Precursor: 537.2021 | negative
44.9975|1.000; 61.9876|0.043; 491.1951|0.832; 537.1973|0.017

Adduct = [M+HCOO]-
Formula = C23H32N4O6S
Precursor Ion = C24H33N4O8S-
Fragments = 491.1951 C23H31N4O6S-
Smiles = C1(CNC(=O)CN2C(=O)C3CCCCN3c3ccc(S(=O)(=O)N4CCCC4)cc32)COCCO1
Instrument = Orbitrap ID-X
Collision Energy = NCE 15
